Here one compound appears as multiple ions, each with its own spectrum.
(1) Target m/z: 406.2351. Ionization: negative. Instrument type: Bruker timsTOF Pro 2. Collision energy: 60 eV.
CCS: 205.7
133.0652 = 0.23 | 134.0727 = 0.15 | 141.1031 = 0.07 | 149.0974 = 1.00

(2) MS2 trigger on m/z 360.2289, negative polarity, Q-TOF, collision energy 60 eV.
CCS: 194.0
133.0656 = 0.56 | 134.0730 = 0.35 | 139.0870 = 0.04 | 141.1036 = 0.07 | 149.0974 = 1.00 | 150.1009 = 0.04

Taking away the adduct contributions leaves 361.2369 from 406.2351 as [M+HCOO]-; 361.2362 from 360.2289 as [M-H]-.
- Which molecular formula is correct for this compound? C20H31N3O3
- What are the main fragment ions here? from the [M-H]- precursor, 149.0974 C10H13O-; 141.1036 C7H13N2O-; 139.0870 C7H11N2O-; 134.0730 C7H8N3-; 133.0656 C9H9O-
- In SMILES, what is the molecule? CC(=O)NC1CCCN(C(=O)NCCOc2cccc(C(C)(C)C)c2)C1
